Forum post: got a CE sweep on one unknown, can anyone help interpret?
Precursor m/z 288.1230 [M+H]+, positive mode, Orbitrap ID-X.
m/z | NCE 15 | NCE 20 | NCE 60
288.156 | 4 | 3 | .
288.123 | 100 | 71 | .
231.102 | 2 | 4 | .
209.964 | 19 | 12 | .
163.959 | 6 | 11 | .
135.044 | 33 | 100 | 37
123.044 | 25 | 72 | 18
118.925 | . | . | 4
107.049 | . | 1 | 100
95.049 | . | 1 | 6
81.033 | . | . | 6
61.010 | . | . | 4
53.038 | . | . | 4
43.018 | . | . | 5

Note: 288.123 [C16H18NO4+] is the top peak at low CE, replaced by 107.049 [C7H7O+] once the energy is high.
{"fragments": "135.044 C8H7O2+, 123.044 C7H7O2+, 107.049 C7H7O+", "formula": "C16H17NO4", "smiles": "Cc1cc(C(=O)N(C)Cc2ccc(C(=O)O)cc2)c(C)o1"}
